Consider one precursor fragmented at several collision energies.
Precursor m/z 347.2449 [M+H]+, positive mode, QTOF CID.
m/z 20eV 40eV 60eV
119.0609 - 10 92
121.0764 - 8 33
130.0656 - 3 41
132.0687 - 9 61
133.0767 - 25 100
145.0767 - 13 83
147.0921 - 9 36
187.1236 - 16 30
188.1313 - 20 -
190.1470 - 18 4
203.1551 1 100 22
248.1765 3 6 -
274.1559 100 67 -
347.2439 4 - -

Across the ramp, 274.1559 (C15H20N3O2+) is the base peak at the low end and 133.0767 (C8H9N2+) at the high end.
Fragments	274.1559 C15H20N3O2+, 203.1551 C13H19N2+, 190.1470 C12H18N2+, 188.1313 C12H16N2+, 187.1236 C12H15N2+, 147.0921 C9H11N2+, 145.0767 C9H9N2+, 133.0767 C8H9N2+
Formula	C19H30N4O2
Name	1-(2-{[2-(azepan-1-yl)phenyl]amino}acetyl)-3-(2-methylpropyl)urea
Smiles	CC(C)CNC(=O)NC(=O)CNc1ccccc1N1CCCCCC1
